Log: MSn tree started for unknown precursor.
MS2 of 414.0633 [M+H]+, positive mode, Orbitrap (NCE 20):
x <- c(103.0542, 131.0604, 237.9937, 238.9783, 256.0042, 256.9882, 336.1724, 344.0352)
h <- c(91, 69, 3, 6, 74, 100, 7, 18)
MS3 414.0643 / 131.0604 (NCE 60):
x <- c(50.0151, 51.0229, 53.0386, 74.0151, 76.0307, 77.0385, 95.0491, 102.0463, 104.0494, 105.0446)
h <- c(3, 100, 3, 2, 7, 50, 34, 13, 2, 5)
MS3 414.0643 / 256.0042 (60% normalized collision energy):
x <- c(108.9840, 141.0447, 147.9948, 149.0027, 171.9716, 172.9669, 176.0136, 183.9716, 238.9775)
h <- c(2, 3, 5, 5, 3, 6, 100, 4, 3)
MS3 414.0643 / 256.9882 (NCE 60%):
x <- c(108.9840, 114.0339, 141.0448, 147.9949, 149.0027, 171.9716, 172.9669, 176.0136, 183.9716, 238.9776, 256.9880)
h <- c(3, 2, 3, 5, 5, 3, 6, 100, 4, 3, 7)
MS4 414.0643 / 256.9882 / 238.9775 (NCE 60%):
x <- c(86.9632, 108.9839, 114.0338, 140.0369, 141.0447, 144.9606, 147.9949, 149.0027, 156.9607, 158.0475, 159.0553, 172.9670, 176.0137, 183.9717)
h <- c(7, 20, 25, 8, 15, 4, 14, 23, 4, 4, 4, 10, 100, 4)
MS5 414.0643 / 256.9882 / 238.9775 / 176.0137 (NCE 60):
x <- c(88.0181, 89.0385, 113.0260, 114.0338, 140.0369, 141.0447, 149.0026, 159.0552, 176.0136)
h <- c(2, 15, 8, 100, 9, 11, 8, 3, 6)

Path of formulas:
C18H14Cl2N7O+, minus C8H6N4 gives C10H8Cl2N3O+
Question: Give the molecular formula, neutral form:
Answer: C18H13Cl2N7O
Question: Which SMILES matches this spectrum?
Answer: O=C(NC(c1ccccc1)c1nn[nH]n1)c1ccn(-c2ccc(Cl)cc2Cl)n1
